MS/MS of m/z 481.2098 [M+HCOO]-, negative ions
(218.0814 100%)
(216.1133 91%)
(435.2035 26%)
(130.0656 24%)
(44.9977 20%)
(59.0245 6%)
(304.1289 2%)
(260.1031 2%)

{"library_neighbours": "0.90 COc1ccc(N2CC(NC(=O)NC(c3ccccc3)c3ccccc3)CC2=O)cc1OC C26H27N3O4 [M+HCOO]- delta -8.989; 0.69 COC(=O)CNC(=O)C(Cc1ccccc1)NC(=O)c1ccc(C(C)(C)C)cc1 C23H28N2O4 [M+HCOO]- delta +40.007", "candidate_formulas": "C15H30FN8O4P (+1.0 ppm), C24H28N4O4 (+1.2 ppm), C16H29F5N4O4 (+1.6 ppm), C14H35ClFN6O4P (-3.2 ppm), C21H34F2O5S (+4.8 ppm); 70 CHNOPSFCl formulas within 5 ppm", "formula": "C24H28N4O4", "fragments": "435.2035 C24H27N4O4-; 218.0814 C12H12NO3-; 216.1133 C12H14N3O-; 130.0656 C9H8N-; 59.0245 CH3N2O-", "smiles": "COc1ccc(N2CC(NC(=O)NCCn3c(C)cc4ccccc43)CC2=O)cc1OC", "instrument": "Orbitrap ID-X", "collision_energy": "NCE 20%"}
